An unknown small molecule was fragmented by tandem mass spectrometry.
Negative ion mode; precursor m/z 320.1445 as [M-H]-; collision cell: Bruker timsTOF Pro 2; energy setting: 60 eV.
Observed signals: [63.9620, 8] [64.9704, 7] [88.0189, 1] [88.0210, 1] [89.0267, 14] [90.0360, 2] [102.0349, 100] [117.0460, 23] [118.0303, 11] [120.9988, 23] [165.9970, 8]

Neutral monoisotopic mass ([M-H]-): 320.1445 + 1.0073 = 321.1518 Da
Searched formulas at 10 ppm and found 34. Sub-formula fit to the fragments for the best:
C16H23N3O2S +2.1 ppm, 98%
C9H20FN9OS +6.9 ppm, 93%
C11H21F2N7S -9.2 ppm, 81%
C14H22F3N3S +9.7 ppm, 81%
m/z 63.9620 cannot arise from C9H20FN9OS, but from C16H23N3O2S it is readily O2S-.
Result: C16H23N3O2S explains the most MS/MS signal at +2.1 ppm, RDBE 7.
Fragments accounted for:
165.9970 C7H4NO2S-, loss of C9H18N2
120.9988 C6H3NS-, loss of C10H19N2O2
102.0349 C7H4N-, loss of C9H18N2O2S
64.9704 HO2S-, loss of C16H21N3
63.9620 O2S-, loss of C16H22N3
Substructure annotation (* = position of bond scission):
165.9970 *S(=O)(=O)c1cccc(C#N)c1
102.0349 *c1cccc(C#N)c1
The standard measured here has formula C16H23N3O2S and structure CCCN1CCC(CNS(=O)(=O)c2cccc(C#N)c2)CC1.
